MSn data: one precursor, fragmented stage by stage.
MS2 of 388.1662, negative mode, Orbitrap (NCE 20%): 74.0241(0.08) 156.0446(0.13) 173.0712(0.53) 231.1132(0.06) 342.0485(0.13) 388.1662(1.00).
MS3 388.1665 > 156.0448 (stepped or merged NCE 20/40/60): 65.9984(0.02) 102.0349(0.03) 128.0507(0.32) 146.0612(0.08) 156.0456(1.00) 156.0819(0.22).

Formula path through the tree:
C23H22N3O3- -(C13H16N2O2)-> C10H6NO-
Note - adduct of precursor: [M-H]-
Suggest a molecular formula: C23H23N3O3
Top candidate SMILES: O=C1COCC(CC2CN(C(=O)Cn3ccc4ccccc43)c3ccccc32)N1
